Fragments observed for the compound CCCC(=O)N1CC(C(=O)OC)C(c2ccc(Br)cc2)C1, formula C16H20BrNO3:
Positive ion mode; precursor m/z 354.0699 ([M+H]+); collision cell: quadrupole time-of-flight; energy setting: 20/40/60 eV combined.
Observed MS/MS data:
m/z 104.0627/2 [C8H8+];116.0627/9 [C9H8+];128.0628/16 [C10H8+];130.0659/3 [C9H8N+];144.0578/19 [C10H8O+];168.9654/3 [C7H6Br+];194.9813/3 [C9H8Br+];197.9920/5 [C8H9BrN+];206.9809/3 [C10H8Br+];209.9916/4 [C9H9BrN+];222.9765/10 [C10H8BrO+];224.0077/5 [C10H11BrN+];252.0025/27 [C11H11BrNO+];284.0288/100 [C12H15BrNO2+];322.0444/3 [C15H17BrNO2+];354.0705/48 [C16H21BrNO3+]
CCS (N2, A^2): 275.8
